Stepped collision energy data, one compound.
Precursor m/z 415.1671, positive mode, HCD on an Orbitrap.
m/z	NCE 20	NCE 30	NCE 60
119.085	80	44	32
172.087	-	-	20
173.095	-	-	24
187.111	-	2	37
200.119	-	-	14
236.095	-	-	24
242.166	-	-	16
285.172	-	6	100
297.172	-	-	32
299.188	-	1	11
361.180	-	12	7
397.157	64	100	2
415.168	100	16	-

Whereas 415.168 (C19H29Cl2N4O2+) is the most intense fragment under gentle conditions, 285.172 (C16H21N4O+) prevails under harsh ones.
1. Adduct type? [M+H]+
2. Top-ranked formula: C19H28Cl2N4O2
3. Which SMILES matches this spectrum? Cn1c(CCCCCCC(=O)NO)nc2cc(N(CCCl)CCCl)ccc21
4. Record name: Tinostamustine
